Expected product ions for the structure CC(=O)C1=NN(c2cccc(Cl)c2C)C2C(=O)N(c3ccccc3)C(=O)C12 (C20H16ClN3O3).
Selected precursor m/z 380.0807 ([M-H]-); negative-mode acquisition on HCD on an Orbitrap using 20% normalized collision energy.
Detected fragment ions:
[169.039 (112); 179.013 (112); 182.036 (155); 186.055 (625) "C11H8NO2-"; 213.065 (301) "C12H9N2O2-"; 219.031 (199) "C11H8ClN2O-"; 249.042 (656) "C12H10ClN2O2-"; 283.062 (130) "C16H12ClN2O-"; 311.056 (130) "C17H12ClN2O2-"; 352.083 (170) "C19H15ClN3O2-"; 380.079 (1000) "C20H15ClN3O3-"]
